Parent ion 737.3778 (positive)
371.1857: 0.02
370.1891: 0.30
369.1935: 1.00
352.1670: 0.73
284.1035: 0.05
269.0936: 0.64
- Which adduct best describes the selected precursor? [2M+H]+
- Mass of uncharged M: 368.1848
- Assigned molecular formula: C20H24N4O3
- Determine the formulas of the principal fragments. 369.1935 C20H25N4O3+; 352.1670 C20H22N3O3+; 284.1035 C15H14N3O3+; 269.0936 C15H13N2O3+
- Please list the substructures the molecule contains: amide; benzene ring; piperidine
- Candidate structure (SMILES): Cc1ccc(NC(=O)c2cc(C(N)=O)cn2C)cc1C(=O)N1CCCCC1
- Can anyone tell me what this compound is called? 1-methyl-N2-[4-methyl-3-(piperidine-1-carbonyl)phenyl]-1H-pyrrole-2,4-dicarboxamide
- Instrument: Bruker timsTOF Pro 2
- Collision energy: stepped 20/40/60 eV
- Collision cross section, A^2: 264.7
